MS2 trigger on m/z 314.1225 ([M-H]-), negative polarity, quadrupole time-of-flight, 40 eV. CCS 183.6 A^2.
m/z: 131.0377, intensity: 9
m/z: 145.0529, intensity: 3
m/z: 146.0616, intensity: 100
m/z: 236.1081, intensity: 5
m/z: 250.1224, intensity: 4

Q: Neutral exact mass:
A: 315.1293
Q: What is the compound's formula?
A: C18H21NO2S
Q: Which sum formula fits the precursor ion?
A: C18H20NO2S-
Q: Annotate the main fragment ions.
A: 250.1224 C17H16NO-; 236.1081 C16H14NO-; 146.0616 C9H8NO-; 131.0377 C8H5NO-
Q: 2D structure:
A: Cc1ccc(CC(=O)Nc2cccc(CS(C)=O)c2C)cc1
